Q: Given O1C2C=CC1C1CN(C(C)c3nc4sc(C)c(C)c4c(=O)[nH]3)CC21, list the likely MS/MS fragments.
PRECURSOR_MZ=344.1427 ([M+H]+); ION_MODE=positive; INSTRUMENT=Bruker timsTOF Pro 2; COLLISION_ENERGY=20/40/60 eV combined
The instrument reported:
96.0813  0.13
126.0378  0.07
154.0328  0.18
164.0533  0.03
189.0488  0.08
207.0600  1.00
276.1181  0.93
344.1434  0.29
